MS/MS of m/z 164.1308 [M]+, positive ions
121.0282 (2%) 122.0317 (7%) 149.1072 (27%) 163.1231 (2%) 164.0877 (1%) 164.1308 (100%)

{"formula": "C10H16N2", "smiles": "CN(C)c1ccc(N(C)C)cc1", "instrument": "Orbitrap ID-X", "collision_energy": "20% (normalized)"}
